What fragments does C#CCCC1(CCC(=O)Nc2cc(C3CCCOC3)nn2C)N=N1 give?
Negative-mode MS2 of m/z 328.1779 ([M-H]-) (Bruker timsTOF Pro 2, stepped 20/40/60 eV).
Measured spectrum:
strong: 180.114, 165.091, 300.172
medium: 260.141, 93.071, 178.099, 328.178
weak: 119.050
Ion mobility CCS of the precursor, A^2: 186.6
